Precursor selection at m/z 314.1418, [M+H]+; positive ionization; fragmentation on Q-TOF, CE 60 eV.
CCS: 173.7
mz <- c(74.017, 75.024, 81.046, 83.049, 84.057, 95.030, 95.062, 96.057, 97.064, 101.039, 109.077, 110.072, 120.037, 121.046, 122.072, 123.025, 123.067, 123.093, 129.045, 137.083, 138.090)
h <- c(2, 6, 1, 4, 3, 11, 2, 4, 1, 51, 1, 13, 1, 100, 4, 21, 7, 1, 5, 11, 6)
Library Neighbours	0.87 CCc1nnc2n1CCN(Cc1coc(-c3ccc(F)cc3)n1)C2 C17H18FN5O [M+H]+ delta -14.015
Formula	C16H16FN5O
Fragments	95.030 C6H4F+
Smiles	c1cc(-c2cnc(CN3CCn4c(C)nnc4C3)o2)ccc1F
